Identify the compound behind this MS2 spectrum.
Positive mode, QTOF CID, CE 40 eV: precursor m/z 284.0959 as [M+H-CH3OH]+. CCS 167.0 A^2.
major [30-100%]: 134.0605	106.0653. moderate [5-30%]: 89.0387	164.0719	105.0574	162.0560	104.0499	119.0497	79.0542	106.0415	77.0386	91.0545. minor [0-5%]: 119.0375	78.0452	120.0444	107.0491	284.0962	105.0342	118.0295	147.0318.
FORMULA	C14H21NO5S
SMILES	CCCCS(=O)(=O)NCc1ccc(OC)c(C(=O)OC)c1
